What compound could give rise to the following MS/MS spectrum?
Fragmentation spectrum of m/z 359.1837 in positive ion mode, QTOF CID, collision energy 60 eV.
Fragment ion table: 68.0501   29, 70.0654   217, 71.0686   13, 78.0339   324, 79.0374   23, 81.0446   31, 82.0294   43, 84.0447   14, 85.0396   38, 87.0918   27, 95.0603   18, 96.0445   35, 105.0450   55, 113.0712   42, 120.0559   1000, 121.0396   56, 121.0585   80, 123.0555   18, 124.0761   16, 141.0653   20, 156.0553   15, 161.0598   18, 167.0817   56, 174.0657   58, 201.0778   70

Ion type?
[M+H]+
Predicted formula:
C17H22N6O3
Canonical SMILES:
CCNC(=O)N1CCC(NC(=O)CCc2nc(-c3ccccn3)no2)C1
Common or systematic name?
N-ethyl-3-{3-[3-(pyridin-2-yl)-1,2,4-oxadiazol-5-yl]propanamido}pyrrolidine-1-carboxamide
